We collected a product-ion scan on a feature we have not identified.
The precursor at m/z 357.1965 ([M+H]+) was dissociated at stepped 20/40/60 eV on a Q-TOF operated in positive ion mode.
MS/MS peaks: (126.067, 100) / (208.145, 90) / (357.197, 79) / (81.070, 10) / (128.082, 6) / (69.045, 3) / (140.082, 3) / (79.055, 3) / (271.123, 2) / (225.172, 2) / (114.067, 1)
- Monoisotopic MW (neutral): 356.1882
- Give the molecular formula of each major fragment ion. 208.145 C11H18N3O+, 128.082 C5H10N3O+, 126.067 C5H8N3O+, 81.070 C6H9+
- Which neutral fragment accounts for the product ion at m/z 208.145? C5H11NO2S
- Molecular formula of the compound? C16H28N4O3S
- Rings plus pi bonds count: 5
- Which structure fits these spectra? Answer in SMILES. Cn1nc(CC2CCCCC2NS(=O)(=O)CC2CCC2)n(C)c1=O
